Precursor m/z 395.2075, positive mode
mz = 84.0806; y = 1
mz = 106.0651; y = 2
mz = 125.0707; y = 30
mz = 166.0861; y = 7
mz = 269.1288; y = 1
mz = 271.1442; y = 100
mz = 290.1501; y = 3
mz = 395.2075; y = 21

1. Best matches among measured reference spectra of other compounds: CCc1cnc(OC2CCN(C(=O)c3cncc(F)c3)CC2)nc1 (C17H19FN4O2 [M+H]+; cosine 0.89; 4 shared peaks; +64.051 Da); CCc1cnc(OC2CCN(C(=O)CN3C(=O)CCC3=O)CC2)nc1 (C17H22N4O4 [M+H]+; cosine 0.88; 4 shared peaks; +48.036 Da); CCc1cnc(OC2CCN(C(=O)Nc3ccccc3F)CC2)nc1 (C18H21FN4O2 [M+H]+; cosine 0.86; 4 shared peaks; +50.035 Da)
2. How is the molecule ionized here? [M+H]+
3. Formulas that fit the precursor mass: C22H26N4O3 (-0.7 ppm), C14H28ClFN8O2 (-1.4 ppm), C17H29F3N4OS (-3.0 ppm), C19H32F2O4S (+3.3 ppm); 37 CHNOPSFCl formulas within 5 ppm
4. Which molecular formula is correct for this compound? C22H26N4O3
5. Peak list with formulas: 290.1501 C15H20N3O3+, 271.1442 C16H19N2O2+, 166.0861 C9H12NO2+, 125.0707 C6H9N2O+
6. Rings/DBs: 12
7. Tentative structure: CCc1cnc(OC2CCN(C(=O)C3CC(=O)N(c4ccccc4)C3)CC2)nc1
8. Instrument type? Orbitrap ID-X
9. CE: 20% (normalized)
